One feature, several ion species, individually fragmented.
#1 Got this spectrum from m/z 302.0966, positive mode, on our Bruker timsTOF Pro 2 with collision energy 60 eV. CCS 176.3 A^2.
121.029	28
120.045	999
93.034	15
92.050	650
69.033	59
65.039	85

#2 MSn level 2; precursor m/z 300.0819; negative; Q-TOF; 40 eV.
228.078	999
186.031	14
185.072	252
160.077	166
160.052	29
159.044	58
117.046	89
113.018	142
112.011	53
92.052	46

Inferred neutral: 301.0893 from 302.0966 as [M+H]+, 301.0892 from 300.0819 as [M-H]-
FORMULA	C15H15N3O2S
FRAGMENTS	from the [M-H]- precursor, 185.072 C11H9N2O-, 160.077 C10H10NO-, 117.046 C7H5N2-, 113.018 C4H5N2S-, 112.011 C4H4N2S-
SMILES	Cc1cnc(NC(=O)c2ccc(NC(=O)C3CC3)cc2)s1
NAME	4-cyclopropaneamido-N-(5-methyl-1,3-thiazol-2-yl)benzamide
